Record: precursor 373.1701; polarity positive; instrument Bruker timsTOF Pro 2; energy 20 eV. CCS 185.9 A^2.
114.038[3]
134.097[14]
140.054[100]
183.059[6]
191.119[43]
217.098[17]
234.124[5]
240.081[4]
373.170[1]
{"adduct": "[M+H]+", "formula": "C19H24N4O2S", "smiles": "Cc1nc(C)c(C(C)NC(=O)NCC(=O)N2CCCc3ccccc32)s1", "name": "3-[1-(2,4-dimethyl-1,3-thiazol-5-yl)ethyl]-1-[2-oxo-2-(1,2,3,4-tetrahydroquinolin-1-yl)ethyl]urea"}
